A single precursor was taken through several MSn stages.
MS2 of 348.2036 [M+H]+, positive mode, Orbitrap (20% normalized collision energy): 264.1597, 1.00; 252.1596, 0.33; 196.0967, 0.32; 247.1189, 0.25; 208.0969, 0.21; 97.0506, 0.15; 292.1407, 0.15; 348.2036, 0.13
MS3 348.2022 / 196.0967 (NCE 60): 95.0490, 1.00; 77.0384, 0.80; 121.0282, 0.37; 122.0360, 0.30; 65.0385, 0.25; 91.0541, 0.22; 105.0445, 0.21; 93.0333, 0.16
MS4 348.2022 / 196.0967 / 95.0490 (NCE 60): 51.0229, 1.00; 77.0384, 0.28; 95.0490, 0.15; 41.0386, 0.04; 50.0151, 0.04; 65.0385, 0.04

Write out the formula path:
C17H26N5O3+, minus C7H12N4 gives C10H14NO3+, minus C4H7NO2 gives C6H7O+
formula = C17H25N5O3
smiles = CCOc1cc(CNc2ncn[nH]2)ccc1OCC(=O)NC(C)(C)C
